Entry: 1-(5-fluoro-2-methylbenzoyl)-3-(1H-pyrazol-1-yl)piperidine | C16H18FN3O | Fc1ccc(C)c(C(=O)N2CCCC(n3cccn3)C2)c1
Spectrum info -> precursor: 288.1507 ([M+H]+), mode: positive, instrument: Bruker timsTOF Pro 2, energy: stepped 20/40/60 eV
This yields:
#mz | I %
83.0301 | 13
109.0454 | 72
137.0406 | 100
220.1141 | 33
288.1514 | 28
CCS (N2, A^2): 162.3
